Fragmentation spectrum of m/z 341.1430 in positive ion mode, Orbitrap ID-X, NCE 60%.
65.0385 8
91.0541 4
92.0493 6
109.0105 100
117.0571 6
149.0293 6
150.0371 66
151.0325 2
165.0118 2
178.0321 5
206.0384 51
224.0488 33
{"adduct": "[M+H]+", "candidate_formulas": "C18H20N4OS (-0.2 ppm), C12H23Cl2FN6 (+3.5 ppm), C17H24O5S (+3.8 ppm); 30 CHNOPSFCl formulas within 5 ppm", "formula": "C18H20N4OS", "fragments": "206.0384 C9H8N3OS+; 91.0541 C7H7+", "diagnostic_ions": "91.0541 = benzyl/tropylium", "rdbe": "11", "smiles": "Cc1nc(C)c(-c2cc(C(=O)NCCCc3ccccc3)n[nH]2)s1", "name": "3-(2,4-dimethylthiazol-5-yl)-N-(3-phenylpropyl)-1H-pyrazole-5-carboxamide"}
